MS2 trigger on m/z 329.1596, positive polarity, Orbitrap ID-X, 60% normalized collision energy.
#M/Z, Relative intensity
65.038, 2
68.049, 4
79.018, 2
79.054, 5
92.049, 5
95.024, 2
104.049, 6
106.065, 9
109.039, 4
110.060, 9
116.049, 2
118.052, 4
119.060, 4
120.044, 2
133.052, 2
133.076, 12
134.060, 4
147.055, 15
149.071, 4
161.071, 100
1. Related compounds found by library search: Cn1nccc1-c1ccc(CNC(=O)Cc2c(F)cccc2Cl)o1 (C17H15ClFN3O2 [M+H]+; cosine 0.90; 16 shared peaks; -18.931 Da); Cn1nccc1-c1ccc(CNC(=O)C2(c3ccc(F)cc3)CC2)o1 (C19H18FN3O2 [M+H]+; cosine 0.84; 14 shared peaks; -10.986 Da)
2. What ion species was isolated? [M+H]+
3. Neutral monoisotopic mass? 328.1535
4. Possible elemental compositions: C11H21N8O2P (-0.6 ppm), C13H25FO8 (-3.1 ppm), C17H20N4O3 (-3.7 ppm), C13H16N10O (+4.5 ppm); 23 CHNOPSFCl formulas within 5 ppm
5. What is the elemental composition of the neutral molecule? C17H20N4O3
6. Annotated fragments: 161.071 C9H9N2O+, 147.055 C8H7N2O+, 133.076 C8H9N2+, 118.052 C7H6N2+, 110.060 C6H8NO+, 106.065 C7H8N+, 104.049 C7H6N+, 92.049 C6H6N+
7. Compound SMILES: c1(C)onc(C)c1CCC(=O)NCc1ccc(-c2ccnn2C)o1
